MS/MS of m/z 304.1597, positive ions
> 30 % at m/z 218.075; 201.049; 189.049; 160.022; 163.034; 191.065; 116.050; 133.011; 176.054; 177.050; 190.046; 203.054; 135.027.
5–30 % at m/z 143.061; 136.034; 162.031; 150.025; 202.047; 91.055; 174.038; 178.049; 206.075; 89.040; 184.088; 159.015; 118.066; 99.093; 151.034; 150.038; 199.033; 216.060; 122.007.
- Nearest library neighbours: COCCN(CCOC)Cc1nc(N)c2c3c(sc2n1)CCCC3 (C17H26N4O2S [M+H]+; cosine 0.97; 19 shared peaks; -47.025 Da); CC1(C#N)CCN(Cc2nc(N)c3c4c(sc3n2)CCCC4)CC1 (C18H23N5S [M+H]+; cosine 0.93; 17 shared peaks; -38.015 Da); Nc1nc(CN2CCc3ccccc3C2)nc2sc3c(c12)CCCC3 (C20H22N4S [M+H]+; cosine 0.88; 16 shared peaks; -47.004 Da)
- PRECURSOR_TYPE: [M+H]+
- Elemental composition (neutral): C15H21N5S
- Product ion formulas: 218.075 C11H12N3S+; 201.049 C11H9N2S+; 189.049 C10H9N2S+
- Can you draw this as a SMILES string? Nc1nc(CN2CCNCC2)nc2sc3c(c12)CCCC3
- Instrument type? Bruker timsTOF Pro 2
- Which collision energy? 60 eV
- CCS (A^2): 256.4
